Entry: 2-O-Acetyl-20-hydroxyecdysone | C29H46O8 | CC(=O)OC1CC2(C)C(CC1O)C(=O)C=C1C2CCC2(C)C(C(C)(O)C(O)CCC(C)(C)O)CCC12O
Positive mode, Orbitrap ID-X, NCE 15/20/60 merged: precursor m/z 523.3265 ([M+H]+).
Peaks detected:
69.0695,51.6 = C5H9+
81.0695,46.0 = C6H9+
107.0851,30.1 = C8H11+
123.0800,30.1 = C8H11O+
173.0957,33.1 = C12H13O+
345.2062,38.9 = C21H29O4+
353.2110,29.7 = C23H29O3+
409.2737,38.6 = C27H37O3+
413.2324,100.0 = C25H33O5+
427.2845,58.4 = C27H39O4+
469.2946,31.7 = C29H41O5+
487.3052,74.0 = C29H43O6+
